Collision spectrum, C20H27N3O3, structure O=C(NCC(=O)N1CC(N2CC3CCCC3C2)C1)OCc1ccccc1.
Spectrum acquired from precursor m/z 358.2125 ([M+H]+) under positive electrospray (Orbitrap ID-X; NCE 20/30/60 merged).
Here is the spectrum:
intense [>30%]: 91.0540 [C7H7+]. moderate [5-30%]: 120.0807 [C8H10N+],124.1120 [C8H14N+],150.1276 [C10H16N+],167.1542 [C10H19N2+],314.2224 [C19H28N3O+],358.2119 [C20H28N3O3+]. faint [<5%]: 65.0383 [C5H5+],136.1121 [C9H14N+],138.1277 [C9H16N+],203.1179 [C12H15N2O+],257.2009,266.1497 [C13H20N3O3+].
